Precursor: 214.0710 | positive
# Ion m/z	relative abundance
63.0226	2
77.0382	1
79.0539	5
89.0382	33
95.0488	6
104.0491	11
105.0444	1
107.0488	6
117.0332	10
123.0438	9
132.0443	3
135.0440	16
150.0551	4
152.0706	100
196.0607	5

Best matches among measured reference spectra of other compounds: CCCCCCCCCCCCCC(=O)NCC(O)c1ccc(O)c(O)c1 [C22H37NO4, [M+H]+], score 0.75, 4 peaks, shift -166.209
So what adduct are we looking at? [M+H]+
Mass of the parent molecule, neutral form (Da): 213.0637
Formula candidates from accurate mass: C9H11NO5 (0.0 ppm), C5H7F4N5 (-0.2 ppm), C7H13F2NO2S (+1.0 ppm), C10H15NS2 (-4.1 ppm)
Based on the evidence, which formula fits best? C9H11NO5
Fragment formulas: 152.0706 C8H10NO2+, 135.0440 C8H7O2+, 117.0332 C8H5O+, 104.0491 C7H6N+, 89.0382 C7H5+
Name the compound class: Carboxylic acids and derivatives / Amino acids, peptides, and analogues
Assigned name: droxidopa
Give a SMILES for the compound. NC(C(=O)O)C(O)c1ccc(O)c(O)c1
Instrument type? Orbitrap ID-X
Collision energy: stepped or merged NCE 15/20/60
